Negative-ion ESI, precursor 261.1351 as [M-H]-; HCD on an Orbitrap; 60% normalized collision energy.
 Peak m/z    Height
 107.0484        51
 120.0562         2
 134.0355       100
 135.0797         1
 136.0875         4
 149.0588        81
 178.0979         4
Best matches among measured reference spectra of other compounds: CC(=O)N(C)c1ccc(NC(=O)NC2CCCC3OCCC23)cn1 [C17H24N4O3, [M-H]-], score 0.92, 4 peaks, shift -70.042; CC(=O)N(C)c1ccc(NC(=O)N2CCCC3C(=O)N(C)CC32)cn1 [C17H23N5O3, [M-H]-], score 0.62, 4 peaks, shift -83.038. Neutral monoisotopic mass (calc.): 262.1430. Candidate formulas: C13H26OS2 (-0.5 ppm), C8H19ClN8 (+1.0 ppm), C13H18N4O2 (-2.3 ppm), C8H18F4N4O (+2.7 ppm), C12H22O6 (+2.8 ppm). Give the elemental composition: C13H18N4O2. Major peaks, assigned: 149.0588 C7H7N3O-, 134.0355 C6H4N3O-, 107.0484 C5H5N3-. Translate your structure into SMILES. CCN(C(C)=O)c1ccc(NC(=O)NC2CC2)cn1.
